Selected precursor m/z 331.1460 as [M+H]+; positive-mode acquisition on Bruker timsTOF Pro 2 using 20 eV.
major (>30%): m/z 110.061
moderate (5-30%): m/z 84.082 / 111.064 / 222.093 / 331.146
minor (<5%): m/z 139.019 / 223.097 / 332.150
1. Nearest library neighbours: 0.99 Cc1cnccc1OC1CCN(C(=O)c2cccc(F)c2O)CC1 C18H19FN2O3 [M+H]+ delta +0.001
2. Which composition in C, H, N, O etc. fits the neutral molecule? C18H19FN2O3
3. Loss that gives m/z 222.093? C6H7NO
4. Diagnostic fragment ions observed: 84.082 = tetrahydropyridinium (piperidine type)
5. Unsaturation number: 10
6. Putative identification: 3-fluoro-2-{4-[(3-methylpyridin-4-yl)oxy]piperidine-1-carbonyl}phenol
7. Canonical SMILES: Cc1cnccc1OC1CCN(C(=O)c2c(O)cccc2F)CC1
